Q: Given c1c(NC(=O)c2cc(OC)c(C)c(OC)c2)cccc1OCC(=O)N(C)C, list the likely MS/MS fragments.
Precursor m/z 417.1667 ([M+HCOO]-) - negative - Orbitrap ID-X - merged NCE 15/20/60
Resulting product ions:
LARGE (above 30% of base peak) at m/z 371.1611, 134.0242.
MEDIUM (5-30%) at m/z 284.0925, 44.9977.
SMALL (below 5%) at m/z 227.0704, 136.0524, 269.0688.
